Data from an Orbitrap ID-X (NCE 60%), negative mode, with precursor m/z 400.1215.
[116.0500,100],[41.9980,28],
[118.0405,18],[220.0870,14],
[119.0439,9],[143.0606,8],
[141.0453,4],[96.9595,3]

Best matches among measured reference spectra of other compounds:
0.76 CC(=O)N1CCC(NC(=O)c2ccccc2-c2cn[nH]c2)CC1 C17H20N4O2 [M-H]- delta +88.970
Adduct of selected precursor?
[M-H]-
Uncharged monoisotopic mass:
401.1288
Formulas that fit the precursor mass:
C22H16FN5O2 (-0.1 ppm), C10H23ClF3N5O6 (-0.3 ppm), C16H21ClF5N3O (-1.4 ppm), C21H21ClFN3O2 (-4.6 ppm); 72 CHNOPSFCl formulas within 5 ppm
Elemental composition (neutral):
C22H16FN5O2
What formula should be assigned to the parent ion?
C22H15FN5O2-
The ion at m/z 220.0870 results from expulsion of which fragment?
C8H5FN2O2
How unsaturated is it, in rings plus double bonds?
17
SMILES:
NC(=O)c1cc(NC(=O)c2cn(-c3ccccc3)nc2-c2ccncc2)ccc1F
